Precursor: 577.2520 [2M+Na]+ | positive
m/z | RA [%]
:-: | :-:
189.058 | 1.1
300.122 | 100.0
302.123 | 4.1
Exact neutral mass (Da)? 277.1314
Formula: C15H19NO4
Note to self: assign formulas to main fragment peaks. 300.122 C15H19NNaO4+
Structure, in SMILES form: C1(C(=O)O)CCCCN1C(=O)C(OC)c1ccccc1
Instrument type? Bruker timsTOF Pro 2
CE: 20 eV
CCS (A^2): 237.1
